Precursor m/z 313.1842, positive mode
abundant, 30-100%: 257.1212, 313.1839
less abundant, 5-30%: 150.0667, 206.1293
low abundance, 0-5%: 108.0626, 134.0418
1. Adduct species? [M+H]+
2. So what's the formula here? C15H22F2N4O
3. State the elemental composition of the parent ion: C15H23F2N4O+
4. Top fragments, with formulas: 257.1212 C11H15F2N4O+; 206.1293 C11H16N3O+; 150.0667 C7H8N3O+; 108.0626 C4H8F2N+
5. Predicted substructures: urea, pyrrolidine, pyrazole
6. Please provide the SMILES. CCC(C)n1ncc(NC(=O)N2CCC(F)(F)C2)c1C1CC1
7. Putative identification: N-[1-(butan-2-yl)-5-cyclopropyl-1H-pyrazol-4-yl]-3,3-difluoropyrrolidine-1-carboxamide
8. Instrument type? Bruker timsTOF Pro 2
9. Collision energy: 20 eV
10. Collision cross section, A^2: 176.2
